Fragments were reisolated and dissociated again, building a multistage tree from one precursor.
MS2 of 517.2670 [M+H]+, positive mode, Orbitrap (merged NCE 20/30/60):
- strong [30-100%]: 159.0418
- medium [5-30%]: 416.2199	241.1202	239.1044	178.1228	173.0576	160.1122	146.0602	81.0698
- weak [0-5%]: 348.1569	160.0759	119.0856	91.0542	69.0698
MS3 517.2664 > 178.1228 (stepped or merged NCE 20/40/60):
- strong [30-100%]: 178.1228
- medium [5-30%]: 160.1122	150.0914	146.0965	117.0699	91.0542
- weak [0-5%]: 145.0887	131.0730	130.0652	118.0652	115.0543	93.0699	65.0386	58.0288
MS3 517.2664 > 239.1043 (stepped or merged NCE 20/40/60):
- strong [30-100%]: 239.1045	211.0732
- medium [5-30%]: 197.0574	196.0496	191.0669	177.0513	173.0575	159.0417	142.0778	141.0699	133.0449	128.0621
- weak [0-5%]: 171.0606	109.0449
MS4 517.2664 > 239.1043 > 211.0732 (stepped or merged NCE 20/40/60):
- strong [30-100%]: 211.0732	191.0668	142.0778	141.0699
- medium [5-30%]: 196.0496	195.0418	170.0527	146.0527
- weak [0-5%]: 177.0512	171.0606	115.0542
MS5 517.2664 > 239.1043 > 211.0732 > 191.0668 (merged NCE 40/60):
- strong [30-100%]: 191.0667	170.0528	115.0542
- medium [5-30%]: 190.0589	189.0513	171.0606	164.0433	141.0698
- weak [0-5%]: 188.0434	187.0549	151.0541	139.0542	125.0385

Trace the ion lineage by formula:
C29H36F3N2O3+ -(C18H20F3NO2)-> C11H16NO+
C29H36F3N2O3+ -(C15H22N2O3)-> C14H14F3+ -(C2H4)-> C12H10F3+ -(FH)-> C12H9F2+
Formula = C29H35F3N2O3
Class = Benzene and substituted derivatives / Trifluoromethylbenzenes
Smiles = CCc1cc(C(C)=NOCc2ccc(C3CCCCC3)c(C(F)(F)F)c2)ccc1CN1CC(C(=O)O)C1
Name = Siponimod
